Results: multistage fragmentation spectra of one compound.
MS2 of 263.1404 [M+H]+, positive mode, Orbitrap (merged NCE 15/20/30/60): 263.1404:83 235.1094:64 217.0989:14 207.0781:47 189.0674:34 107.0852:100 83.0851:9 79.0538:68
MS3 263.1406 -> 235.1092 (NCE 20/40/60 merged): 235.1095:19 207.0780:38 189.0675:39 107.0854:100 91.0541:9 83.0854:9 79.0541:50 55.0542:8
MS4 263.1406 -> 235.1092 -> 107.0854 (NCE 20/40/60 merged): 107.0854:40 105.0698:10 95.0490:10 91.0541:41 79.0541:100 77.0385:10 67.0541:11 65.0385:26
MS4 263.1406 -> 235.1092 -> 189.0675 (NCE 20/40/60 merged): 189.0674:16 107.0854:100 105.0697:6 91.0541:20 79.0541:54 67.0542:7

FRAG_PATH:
C12H24O4P+ -(C2H4)-> C10H20O4P+ -(C2H9O4P)-> C8H11+
C12H24O4P+ -(C2H4)-> C10H20O4P+ -(C2H6O)-> C8H14O3P+
Formula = C12H23O4P
Smiles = CCOP(=O)(CC(=O)C1CCCCC1)OCC
